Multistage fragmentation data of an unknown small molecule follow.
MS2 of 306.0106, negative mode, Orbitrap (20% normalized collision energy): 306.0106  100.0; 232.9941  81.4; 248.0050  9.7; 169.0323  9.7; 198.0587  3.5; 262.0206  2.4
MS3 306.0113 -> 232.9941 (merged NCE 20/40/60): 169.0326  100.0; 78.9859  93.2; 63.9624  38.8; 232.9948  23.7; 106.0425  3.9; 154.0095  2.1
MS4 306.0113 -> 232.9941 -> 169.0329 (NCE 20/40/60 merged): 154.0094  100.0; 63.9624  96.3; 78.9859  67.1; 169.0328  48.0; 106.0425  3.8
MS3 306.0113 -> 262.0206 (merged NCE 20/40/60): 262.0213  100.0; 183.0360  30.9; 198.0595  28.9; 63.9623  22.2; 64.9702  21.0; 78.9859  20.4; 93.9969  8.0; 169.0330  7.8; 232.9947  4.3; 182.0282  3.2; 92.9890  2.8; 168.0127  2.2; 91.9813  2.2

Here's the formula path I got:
C10H12NO6S2- -(C2H3NO2)-> C8H9O4S2- -(O2S)-> C8H9O2S-
C10H12NO6S2- -(CO2)-> C9H12NO4S2-
Question: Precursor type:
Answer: [M-H]-
Question: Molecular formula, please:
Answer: C10H13NO6S2
Question: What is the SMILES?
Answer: Cc1ccc(S(C)(=O)=O)cc1S(=O)(=O)NCC(=O)O
